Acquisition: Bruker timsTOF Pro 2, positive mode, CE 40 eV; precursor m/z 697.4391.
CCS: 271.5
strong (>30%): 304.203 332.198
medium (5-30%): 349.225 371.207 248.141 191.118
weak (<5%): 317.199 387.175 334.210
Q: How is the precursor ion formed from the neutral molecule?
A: [2M+H]+
Q: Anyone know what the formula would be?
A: C18H28N4O3
Q: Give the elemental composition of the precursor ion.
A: C36H57N8O6+
Q: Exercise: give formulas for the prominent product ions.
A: 349.225 C18H29N4O3+, 332.198 C18H26N3O3+, 304.203 C17H26N3O2+, 248.141 C13H18N3O2+, 191.118 C11H15N2O+
Q: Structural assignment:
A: COCC1(C(N)=O)CCCN1C(=O)c1cc(C2CC2)n(C(C)(C)C)n1
Q: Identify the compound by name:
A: 1-(1-tert-butyl-5-cyclopropyl-1H-pyrazole-3-carbonyl)-2-(methoxymethyl)pyrrolidine-2-carboxamide
